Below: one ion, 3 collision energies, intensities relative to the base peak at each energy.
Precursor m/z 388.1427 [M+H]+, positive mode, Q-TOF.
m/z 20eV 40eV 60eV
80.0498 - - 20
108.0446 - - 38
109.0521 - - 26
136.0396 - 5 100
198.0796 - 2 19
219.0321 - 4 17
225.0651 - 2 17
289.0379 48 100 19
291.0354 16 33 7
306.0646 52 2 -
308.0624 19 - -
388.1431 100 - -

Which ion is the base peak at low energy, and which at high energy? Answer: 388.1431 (C20H23ClN3O3+) and 136.0396 (C7H6NO2+), respectively.
MolecularFormula:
C20H22ClN3O3
Structure, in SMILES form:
Cn1ccc(C(=O)Nc2ccc(Cl)c(C(=O)NC3CCCCC3)c2)cc1=O
